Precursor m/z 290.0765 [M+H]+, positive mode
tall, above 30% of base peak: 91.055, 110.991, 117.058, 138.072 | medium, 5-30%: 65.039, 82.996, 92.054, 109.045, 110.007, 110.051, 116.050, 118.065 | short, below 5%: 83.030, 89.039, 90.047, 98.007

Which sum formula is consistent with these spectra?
C14H12FN3OS
Fragment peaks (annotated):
138.072 C8H9FN+, 109.045 C7H6F+
State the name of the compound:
2-fluoro-6-methyl-N-{[5-(thiophen-2-yl)-1,3,4-oxadiazol-2-yl]methyl}aniline
Structural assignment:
Cc1cccc(F)c1NCc1nnc(-c2cccs2)o1
Instrument:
Bruker timsTOF Pro 2
Collision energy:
60 eV
CCS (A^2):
166.8
